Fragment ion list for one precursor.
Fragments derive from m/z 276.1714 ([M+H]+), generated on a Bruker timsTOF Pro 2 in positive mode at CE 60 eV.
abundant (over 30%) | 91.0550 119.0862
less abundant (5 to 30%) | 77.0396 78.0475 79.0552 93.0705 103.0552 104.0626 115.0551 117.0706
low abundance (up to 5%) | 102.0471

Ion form [M+H]+; neutral M computed as 276.1714 - 1.0073 = 275.1641.
Within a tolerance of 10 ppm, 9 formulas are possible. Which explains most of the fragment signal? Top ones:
C8H21N9S +0.2 ppm, 40%
C15H21N3O2 +2.7 ppm, 91%
C8H18FN9O +8.3 ppm, 83%
best_formula=C15H21N3O2 ppm_error=+2.7 rdbe=7
Peak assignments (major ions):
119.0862 C9H11+, loss of C6H11N3O2
117.0706 C9H9+, loss of C6H13N3O2
115.0551 C9H7+, loss of C6H15N3O2
104.0626 C8H8+, loss of C7H14N3O2
103.0552 C8H7+, loss of C7H15N3O2
91.0550 C7H7+, loss of C8H15N3O2; benzyl/tropylium
77.0396 C6H5+, loss of C9H17N3O2; phenyl
Putative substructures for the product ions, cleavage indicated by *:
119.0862 *Cc1ccc(C)cc1C
117.0706 *Cc1ccc(C)cc1C
104.0626 *c1ccc(C)cc1C
103.0552 *c1ccc(C)cc1C
Structure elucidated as Cc1ccc(CN2CC(C(N)=O)C(C(N)=O)C2)c(C)c1; its formula is C15H21N3O2.
